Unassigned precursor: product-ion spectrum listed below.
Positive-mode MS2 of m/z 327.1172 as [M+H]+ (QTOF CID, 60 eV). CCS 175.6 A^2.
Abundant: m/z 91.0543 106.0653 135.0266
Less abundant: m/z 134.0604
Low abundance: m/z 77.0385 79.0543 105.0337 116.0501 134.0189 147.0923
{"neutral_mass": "326.1089", "formula": "C18H18N2O2S", "groups": "amide, thioether, benzene ring", "smiles": "CNC(=O)Cc1ccccc1NC(=O)C1CSc2ccccc21", "name": "N-{2-[(methylcarbamoyl)methyl]phenyl}-2,3-dihydro-1-benzothiophene-3-carboxamide"}
